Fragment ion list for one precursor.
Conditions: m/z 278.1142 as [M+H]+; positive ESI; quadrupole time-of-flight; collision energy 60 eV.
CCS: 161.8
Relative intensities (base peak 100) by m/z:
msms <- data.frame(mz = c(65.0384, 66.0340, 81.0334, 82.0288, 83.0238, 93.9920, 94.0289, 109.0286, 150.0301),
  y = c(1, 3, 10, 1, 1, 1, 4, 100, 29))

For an [M+H]+ ion, the uncharged species has mass 278.1142 - 1.0073 = 277.1069 Da.
Note: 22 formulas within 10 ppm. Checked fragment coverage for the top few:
C13H15N3O4 +2.4 ppm, 100%
C11H20NO5P -3.6 ppm, 99%
C11H12FN7O -6.5 ppm, 99%
Rather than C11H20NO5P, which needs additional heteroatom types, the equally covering C13H15N3O4 is selected (+2.4 ppm, RDBE 8).
Taking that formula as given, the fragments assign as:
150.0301 C6H4N3O2+, loss of C7H12O2
109.0286 C6H5O2+, loss of C7H11N3O2
94.0289 C5H4NO+, loss of C8H12N2O3
81.0334 C5H5O+, loss of C8H11N3O3
Name: ethyl 1-methyl-3-(3-methylfuran-2-amido)-1H-pyrazole-4-carboxylate; Formula: C13H15N3O4; SMILES: CCOC(=O)c1cn(C)nc1NC(=O)c1occc1C
